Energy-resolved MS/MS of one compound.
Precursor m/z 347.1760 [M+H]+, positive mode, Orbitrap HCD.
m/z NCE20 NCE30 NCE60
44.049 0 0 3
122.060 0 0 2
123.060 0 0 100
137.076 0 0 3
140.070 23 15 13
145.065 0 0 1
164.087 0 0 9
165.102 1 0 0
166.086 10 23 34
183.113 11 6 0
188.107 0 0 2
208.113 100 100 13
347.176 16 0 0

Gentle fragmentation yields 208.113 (C12H15FNO+) as the main ion, while stronger fragmentation makes 123.060 (C8H8F+) the main ion.
fragments: 208.113 C12H15FNO+, 183.113 C9H15N2O2+, 166.086 C9H12NO2+, 140.070 C7H10NO2+, 123.060 C8H8F+
formula: C19H23FN2O3
smiles: COc1cc(C)n(CCNC(=O)CCc2ccc(F)c(C)c2)c(=O)c1
